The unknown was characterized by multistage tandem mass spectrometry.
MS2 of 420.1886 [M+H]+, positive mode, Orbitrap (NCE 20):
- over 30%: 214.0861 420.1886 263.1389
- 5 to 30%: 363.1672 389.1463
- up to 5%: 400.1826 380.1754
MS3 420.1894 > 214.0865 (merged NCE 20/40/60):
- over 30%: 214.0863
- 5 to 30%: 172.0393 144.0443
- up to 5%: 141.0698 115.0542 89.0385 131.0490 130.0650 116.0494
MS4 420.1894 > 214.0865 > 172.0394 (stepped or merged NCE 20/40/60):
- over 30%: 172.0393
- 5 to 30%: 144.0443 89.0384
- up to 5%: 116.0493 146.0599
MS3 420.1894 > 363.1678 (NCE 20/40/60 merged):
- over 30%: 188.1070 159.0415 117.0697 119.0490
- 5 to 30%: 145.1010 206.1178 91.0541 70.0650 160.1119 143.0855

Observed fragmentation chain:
C22H25F3N3O2+ -(C9H13F3N2)-> C13H12NO2+ -(C3H6)-> C10H6NO2+
C22H25F3N3O2+ -(C2H3NO)-> C20H22F3N2O+
{"formula": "C22H24F3N3O2", "smiles": "CNC(=O)N1CCCC(c2cccc(C(=O)NCc3ccc(C(F)(F)F)cc3)c2)C1", "name": "N-METHYL-3-[3-({[4-(TRIFLUOROMETHYL)PHENYL]METHYL}CARBAMOYL)PHENYL]PIPERIDINE-1-CARBOXAMIDE"}
